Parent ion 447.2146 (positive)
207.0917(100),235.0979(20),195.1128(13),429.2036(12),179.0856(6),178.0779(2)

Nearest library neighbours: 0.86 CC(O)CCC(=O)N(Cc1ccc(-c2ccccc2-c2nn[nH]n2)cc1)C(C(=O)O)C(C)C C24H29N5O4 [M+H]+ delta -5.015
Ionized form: [M+H]+
What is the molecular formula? C24H26N6O3
Major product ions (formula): 235.0979 C14H11N4+; 207.0917 C14H11N2+; 195.1128 C10H15N2O2+
Precursor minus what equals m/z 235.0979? C10H16N2O3
Which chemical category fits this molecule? Benzenoids > Benzene and substituted derivatives > Biphenyls and derivatives
Best-matching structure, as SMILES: CCCc1nc(C(C)(C)O)c(C(=O)O)n1Cc1ccc(-c2ccccc2-c2nn[nH]n2)cc1
Record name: Olmesartan
MS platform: Orbitrap ID-X
Which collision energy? NCE 20%
